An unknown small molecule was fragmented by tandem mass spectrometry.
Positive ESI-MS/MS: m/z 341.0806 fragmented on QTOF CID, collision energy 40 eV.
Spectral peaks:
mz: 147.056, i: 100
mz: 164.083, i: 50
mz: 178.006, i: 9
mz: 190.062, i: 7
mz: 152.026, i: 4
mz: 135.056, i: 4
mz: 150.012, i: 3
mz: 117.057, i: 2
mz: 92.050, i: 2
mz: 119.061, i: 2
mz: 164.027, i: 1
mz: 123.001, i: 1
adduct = [M+H]+
precursor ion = C17H14ClN4O2+
formula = C17H13ClN4O2
groups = amide; benzene ring; indole; imidazole; aryl chloride
smiles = O=C(NCc1ccc2[nH]c(=O)[nH]c2c1)c1cc2ccc(Cl)cc2[nH]1
